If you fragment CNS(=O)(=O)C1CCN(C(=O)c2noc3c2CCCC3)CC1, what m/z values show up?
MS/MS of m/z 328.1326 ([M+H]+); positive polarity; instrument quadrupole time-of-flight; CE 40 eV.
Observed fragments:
strong (>30%): 124.0763 [C7H10NO+]
medium (5-30%): 77.0396 84.0811 [C5H10N+] 93.0707 96.0820 [C6H10N+] 106.0649 [C7H8N+] 108.0814 [C7H10N+] 122.0600 [C7H8NO+] 134.0596 [C8H8NO+] 145.1070 151.0868 [C8H11N2O+] 179.0815 [C9H11N2O2+]
Ion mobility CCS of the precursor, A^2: 172.3
